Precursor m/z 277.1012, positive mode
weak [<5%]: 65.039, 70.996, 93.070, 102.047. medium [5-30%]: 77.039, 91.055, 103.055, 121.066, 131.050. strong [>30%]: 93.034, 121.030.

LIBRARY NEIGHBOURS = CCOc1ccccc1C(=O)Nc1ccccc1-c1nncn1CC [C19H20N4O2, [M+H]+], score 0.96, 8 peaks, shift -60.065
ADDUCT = [M+H]+
CANDIDATE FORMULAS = C14H13F5 (+0.7 ppm), C8H15F3N2O5 (+2.2 ppm), C14H16N2O2S (+2.4 ppm), C12H21O3PS (-3.5 ppm); 36 CHNOPSFCl formulas within 10 ppm
FORMULA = C14H16N2O2S
SMILES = CCOc1ccccc1C(=O)NCc1csc(C)n1
INSTRUMENT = Bruker timsTOF Pro 2
COLLISION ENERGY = 60 eV
CCS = 162.7
